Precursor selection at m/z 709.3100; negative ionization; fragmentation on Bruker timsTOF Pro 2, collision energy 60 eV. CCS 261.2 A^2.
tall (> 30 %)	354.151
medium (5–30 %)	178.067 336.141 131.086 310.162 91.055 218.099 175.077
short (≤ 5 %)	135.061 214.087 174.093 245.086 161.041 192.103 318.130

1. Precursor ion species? [2M-H]-
2. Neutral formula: C21H22FNO3
3. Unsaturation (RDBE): 11
4. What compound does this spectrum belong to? 4-{[2-(3-fluorophenyl)cyclopropyl]formamido}-5-phenylpentanoic acid
5. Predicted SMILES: c1ccccc1CC(CCC(=O)O)NC(=O)C1CC1c1cccc(F)c1
